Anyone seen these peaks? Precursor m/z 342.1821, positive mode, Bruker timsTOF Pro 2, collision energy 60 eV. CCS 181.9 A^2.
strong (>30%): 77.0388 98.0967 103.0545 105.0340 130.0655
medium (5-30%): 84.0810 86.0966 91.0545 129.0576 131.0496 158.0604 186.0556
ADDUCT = [M+H]+
CANDIDATE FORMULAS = C19H23N3O3 (+2.6 ppm), C9H24FN9O2S (-2.8 ppm), C16H27ClF3NO (+4.4 ppm); 41 CHNOPSFCl formulas within 10 ppm
FORMULA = C19H23N3O3
GROUPS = amide, lactam, benzene ring
SMILES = C(C(=O)N1CCCCCNC(=O)CC1)c1cc(-c2ccccc2)on1
